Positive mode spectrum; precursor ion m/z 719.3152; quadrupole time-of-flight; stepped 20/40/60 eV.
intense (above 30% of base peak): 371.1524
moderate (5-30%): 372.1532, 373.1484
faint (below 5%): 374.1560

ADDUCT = [2M+Na]+
FORMULA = C17H24N4O2S
